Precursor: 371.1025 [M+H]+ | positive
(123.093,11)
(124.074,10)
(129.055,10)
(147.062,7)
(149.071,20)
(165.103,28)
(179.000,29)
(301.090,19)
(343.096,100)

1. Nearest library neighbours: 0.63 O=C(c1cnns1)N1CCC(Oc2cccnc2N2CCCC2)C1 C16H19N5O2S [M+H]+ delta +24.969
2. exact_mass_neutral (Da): 370.0945
3. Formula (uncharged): C17H15ClN6O2
4. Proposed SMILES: CC(=O)Nc1cc(NC(=O)c2ccc(-n3cnnn3)cc2Cl)ccc1C
5. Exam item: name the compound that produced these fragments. 2-chloro-N-(3-acetamido-4-methylphenyl)-4-(1H-1,2,3,4-tetrazol-1-yl)benzamide
6. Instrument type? Bruker timsTOF Pro 2
7. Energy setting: 20 eV
8. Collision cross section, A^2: 209.9
